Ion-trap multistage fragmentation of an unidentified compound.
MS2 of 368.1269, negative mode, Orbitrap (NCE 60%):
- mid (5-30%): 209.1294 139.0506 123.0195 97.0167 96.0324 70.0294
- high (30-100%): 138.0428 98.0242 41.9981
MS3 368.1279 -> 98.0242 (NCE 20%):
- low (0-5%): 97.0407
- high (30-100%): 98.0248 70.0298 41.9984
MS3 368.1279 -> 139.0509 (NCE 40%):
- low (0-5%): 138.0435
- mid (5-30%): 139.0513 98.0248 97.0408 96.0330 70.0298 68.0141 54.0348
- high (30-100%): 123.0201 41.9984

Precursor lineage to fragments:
C16H22N3O5S- -(C12H18N2O3S)-> C4H4NO2-
C16H22N3O5S- -(C10H15NO3S)-> C6H7N2O2-
1. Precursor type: [M-H]-
2. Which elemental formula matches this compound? C16H23N3O5S
3. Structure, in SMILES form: Cc1noc(C)c1S(=O)(=O)NC(=O)C1CC(=O)N(C2CCCCC2)C1
